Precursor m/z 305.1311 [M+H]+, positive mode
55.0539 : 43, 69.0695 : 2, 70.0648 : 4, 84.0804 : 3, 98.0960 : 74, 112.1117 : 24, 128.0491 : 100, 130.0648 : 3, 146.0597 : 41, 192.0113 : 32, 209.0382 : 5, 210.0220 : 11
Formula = C16H20N2O2S
Diagnostic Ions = 84.0804 = tetrahydropyridinium (piperidine type)
Groups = sulfonamide, benzene ring, pyridine, piperidine
Smiles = CC1CCCC(C)N1S(=O)(=O)c1cccc2cccnc12
Instrument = Orbitrap ID-X
Collision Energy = 60% (normalized)
